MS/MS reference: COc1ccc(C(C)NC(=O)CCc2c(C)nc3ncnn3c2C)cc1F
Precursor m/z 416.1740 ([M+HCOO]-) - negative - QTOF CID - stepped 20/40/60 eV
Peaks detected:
[83.0374, 6]
[124.0345, 5]
[125.0396, 10]
[147.0638, 12]
[147.0699, 19]
[152.0490, 19]
[152.0538, 11]
[152.0568, 12]
[159.0685, 13]
[160.0752, 7] C10H10NO-
[175.1001, 69]
[195.0698, 12]
[210.0913, 6]
[340.1188, 5]
[340.1260, 5]
[370.1683, 100] C19H21FN5O2-
CCS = 194.9
